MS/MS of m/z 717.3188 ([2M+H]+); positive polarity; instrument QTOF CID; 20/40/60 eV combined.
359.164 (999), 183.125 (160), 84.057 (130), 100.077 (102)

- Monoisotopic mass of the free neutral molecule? 358.1554
- what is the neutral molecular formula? C17H19FN6O2
- Major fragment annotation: 100.077 C5H10NO+, 84.057 C3H6N3+
- Key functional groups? methoxy, nitrile, urea, benzene ring, pyrrolidine, aryl fluoride
- Output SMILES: COC1CC(c2nncn2C)N(C(=O)NCc2ccc(C#N)c(F)c2)C1
